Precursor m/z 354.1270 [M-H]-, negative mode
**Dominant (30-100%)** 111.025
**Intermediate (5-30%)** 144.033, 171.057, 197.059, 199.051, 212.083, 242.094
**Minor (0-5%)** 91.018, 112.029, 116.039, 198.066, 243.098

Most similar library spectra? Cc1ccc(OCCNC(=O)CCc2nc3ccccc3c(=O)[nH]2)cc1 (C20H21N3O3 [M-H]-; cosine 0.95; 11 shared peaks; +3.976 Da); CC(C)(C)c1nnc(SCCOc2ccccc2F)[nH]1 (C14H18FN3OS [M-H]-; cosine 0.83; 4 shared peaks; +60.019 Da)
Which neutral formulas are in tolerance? C16H19F2N3O4 (-0.2 ppm), C19H18FN3O3 (+3.0 ppm), C17H20F3N3S (+3.6 ppm), C14H16F3N7O (-7.2 ppm); 72 CHNOPSFCl formulas within 10 ppm
Which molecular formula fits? C19H18FN3O3
Precursor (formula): C19H17FN3O3-
Main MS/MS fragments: 242.094 C13H12N3O2-, 212.083 C12H10N3O-, 171.057 C10H7N2O-, 144.033 C8H4N2O-, 111.025 C6H4FO-
Unsaturation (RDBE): 12
Enter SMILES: O=C(CCc1nc2ccccc2c(=O)[nH]1)NCCOc1ccccc1F
Instrument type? Bruker timsTOF Pro 2
CE: 40 eV
CCS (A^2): 183.8
